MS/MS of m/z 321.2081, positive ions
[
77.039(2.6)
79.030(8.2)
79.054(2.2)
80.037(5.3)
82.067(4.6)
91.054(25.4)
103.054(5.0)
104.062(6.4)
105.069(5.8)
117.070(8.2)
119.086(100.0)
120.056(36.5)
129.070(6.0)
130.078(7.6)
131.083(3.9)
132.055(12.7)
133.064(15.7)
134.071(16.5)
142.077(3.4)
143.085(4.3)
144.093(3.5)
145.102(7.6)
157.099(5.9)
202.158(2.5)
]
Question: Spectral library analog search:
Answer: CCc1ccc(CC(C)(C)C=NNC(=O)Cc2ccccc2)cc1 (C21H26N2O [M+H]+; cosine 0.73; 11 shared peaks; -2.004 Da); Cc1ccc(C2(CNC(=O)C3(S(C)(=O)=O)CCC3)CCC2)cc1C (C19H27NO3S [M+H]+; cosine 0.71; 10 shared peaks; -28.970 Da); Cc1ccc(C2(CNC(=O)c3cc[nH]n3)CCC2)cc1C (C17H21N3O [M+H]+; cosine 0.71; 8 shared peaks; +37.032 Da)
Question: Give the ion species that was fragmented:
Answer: [M+H]+
Question: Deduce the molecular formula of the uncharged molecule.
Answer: C20H24N4
Question: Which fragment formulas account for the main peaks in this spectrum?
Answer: 145.102 C11H13+; 134.071 C7H8N3+; 133.064 C7H7N3+; 132.055 C7H6N3+; 120.056 C6H6N3+; 119.086 C9H11+; 117.070 C9H9+; 91.054 C7H7+
Question: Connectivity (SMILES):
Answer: Cc1cccc(C2CCCCN2Cc2cnc3ncccn23)c1C
Question: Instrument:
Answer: Bruker timsTOF Pro 2
Question: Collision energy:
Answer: 60 eV
Question: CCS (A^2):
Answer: 173.2
